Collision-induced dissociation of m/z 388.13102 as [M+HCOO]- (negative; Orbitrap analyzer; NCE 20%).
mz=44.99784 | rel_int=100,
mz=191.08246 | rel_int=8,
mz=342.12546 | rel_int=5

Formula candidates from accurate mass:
C10H19F6N3O3 (-0.7 ppm), C18H18FN3O3 (-1.2 ppm), C11H24ClFN5O2P (-3.5 ppm), C13H21F4N3OS (-3.9 ppm), C11H23F2N5OS2 (+4.7 ppm); 31 CHNOPSFCl formulas within 5 ppm
Determine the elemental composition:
C18H18FN3O3
Q: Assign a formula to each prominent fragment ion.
342.12546 C18H17FN3O3-; 191.08246 C10H11N2O2-
Total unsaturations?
11
Which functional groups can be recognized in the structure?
urea, benzene ring, furan, aryl fluoride
Structure, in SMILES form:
Cc1noc(C)c1-c1ccc(CNC(=O)NCc2ccc(F)cc2)o1
